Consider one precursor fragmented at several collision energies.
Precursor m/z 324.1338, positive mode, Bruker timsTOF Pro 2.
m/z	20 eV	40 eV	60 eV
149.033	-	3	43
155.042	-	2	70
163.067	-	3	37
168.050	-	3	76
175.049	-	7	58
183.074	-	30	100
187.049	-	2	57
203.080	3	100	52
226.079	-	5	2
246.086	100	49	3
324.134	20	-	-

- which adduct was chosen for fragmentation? [M+H]+
- For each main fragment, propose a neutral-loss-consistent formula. 203.080 C9H10F3N2+, 163.067 C9H8FN2+
- State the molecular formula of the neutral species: C13H17F4N3O2
- Suggested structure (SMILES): O=C(OCCCF)N1CCC(c2ncc(C(F)(F)F)[nH]2)CC1
